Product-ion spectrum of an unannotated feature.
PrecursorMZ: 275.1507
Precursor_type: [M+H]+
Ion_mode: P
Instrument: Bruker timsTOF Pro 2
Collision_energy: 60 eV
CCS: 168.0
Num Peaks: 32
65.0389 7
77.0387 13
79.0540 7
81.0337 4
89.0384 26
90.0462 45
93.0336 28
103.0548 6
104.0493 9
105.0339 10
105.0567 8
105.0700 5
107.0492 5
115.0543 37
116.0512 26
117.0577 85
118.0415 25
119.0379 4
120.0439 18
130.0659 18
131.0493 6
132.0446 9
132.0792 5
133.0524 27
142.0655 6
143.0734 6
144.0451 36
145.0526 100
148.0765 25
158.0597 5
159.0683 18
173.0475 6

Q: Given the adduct [M+H]+, what is the neutral mass? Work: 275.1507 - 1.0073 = 274.1434 Da.
Neutral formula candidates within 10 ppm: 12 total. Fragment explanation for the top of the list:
C14H18N4O2 +1.6 ppm, 99%
C11H19FN4O3 -2.5 ppm, 67%
C12H23N2O3P -4.4 ppm, 63%
C9H19ClN8 +4.8 ppm, 61%
Fragment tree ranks C14H18N4O2 first (+1.6 ppm, RDBE 8).
What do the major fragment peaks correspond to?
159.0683 C8H7N4+, loss of C6H12O2
115.0543 C9H7+, loss of C5H12N4O2
93.0336 C6H5O+, loss of C8H14N4O
90.0462 C7H6+, loss of C7H13N4O2
89.0384 C7H5+, loss of C7H14N4O2
77.0387 C6H5+, loss of C8H14N4O2; phenyl
65.0389 C5H5+, loss of C9H14N4O2
Substructure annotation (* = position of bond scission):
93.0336 *Oc1ccc(*)cc1
77.0387 *c1ccc(*)cc1
Taken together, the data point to CC(C)Oc1ccc(-n2nnc(C(N)=O)c2CC)cc1 (C14H18N4O2).
